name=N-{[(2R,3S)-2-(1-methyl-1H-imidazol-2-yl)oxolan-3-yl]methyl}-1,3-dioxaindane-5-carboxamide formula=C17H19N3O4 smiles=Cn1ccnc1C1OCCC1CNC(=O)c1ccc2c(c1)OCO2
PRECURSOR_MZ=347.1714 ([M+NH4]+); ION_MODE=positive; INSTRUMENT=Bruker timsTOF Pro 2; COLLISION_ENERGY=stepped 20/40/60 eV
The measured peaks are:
[
347.1734, 3%
301.1659, 7%
288.1307, 5%
253.1295, 33%
242.1324, 2%
207.1252, 16%
194.0927, 31%
150.1041, 3%
148.0866, 27%
108.0548, 5%
95.0492, 100%
]
CCS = 180.5
